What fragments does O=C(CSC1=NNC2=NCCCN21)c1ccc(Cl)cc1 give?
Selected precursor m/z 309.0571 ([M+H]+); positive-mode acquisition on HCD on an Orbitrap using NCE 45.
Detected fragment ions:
156.046 (100, C5H8N4S+), 127.032 (49), 100.021 (23), 155.038 (22, C5H7N4S+), 71.990 (15, C2H2NS+), 309.057 (14, C13H14ClN4OS+), 145.043 (8), 170.955 (8)
